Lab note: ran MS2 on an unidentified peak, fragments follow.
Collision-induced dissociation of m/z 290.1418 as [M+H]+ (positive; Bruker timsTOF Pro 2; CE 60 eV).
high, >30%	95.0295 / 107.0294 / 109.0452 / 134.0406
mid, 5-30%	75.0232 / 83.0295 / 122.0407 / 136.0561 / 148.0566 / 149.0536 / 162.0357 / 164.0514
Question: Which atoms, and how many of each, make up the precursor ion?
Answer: C14H17FN5O+
Question: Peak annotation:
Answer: 109.0452 C7H6F+; 95.0295 C6H4F+; 75.0232 C6H3+
Question: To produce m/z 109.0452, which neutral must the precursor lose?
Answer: C7H11N5O
Question: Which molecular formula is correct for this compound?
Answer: C14H16FN5O
Question: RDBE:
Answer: 9
Question: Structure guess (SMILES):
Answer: c1cc(-n2cc(C(=O)N(C)C3CCNC3)nn2)ccc1F
